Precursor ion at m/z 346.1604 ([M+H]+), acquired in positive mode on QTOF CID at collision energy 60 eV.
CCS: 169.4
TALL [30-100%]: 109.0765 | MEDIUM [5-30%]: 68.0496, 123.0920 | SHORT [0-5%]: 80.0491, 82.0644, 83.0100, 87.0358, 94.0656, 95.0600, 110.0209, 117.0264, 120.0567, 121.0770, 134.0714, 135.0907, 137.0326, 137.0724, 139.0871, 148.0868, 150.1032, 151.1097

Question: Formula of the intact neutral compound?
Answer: C13H18F3N7O
Question: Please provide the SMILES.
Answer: Cc1n[nH]c(C)c1C1COCCN1Cc1nnnn1CC(F)(F)F
